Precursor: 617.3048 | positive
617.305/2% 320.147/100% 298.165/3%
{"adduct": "[2M+Na]+", "formula": "C15H23NO5", "fragments": "320.147 C15H23NNaO5+", "instrument": "Bruker timsTOF Pro 2", "collision_energy": "20/40/60 eV combined", "ccs": "236.0"}
